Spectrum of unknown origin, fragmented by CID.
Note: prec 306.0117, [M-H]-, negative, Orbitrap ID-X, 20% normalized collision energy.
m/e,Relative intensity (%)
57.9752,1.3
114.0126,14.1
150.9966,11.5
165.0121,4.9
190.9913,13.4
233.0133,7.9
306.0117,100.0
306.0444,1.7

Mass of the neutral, [M-H]- basis: 306.0117 + 1.0073 = 307.0190 Da
How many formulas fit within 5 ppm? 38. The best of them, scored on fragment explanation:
C8H13ClF3N3S2 -0.6 ppm, 100%
C8H7F2N5O4S +1.0 ppm, 100%
C11H9N5O2S2 -2.6 ppm, 100%
Equal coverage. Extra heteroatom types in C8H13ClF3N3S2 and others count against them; C11H9N5O2S2 stands (-2.6 ppm, RDBE 10).
Diagnostic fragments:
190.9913 C8H3N2O2S-, loss of C3H5N3S
165.0121 C7H5N2OS-, loss of C4H3N3OS
150.9966 C6H3N2OS-, loss of C5H5N3OS
114.0126 C3H4N3S-, loss of C8H4N2O2S
Answer: C11H9N5O2S2, s1c(C)nnc1NC(=O)Cn1cnc2sccc2c1=O
